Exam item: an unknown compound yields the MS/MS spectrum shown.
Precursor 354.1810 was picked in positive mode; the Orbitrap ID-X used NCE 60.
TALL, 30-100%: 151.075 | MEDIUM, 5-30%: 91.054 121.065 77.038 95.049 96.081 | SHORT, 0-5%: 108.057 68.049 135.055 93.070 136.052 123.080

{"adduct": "[M+H]+", "neutral_mass": "353.1739", "precursor_ion": "C20H24N3O3+", "diagnostic_ions": "91.054 = benzyl/tropylium, 77.038 = phenyl", "formula": "C20H23N3O3", "smiles": "COc1cc(CN2CCN(c3nc4ccccc4o3)CC2)cc(OC)c1"}
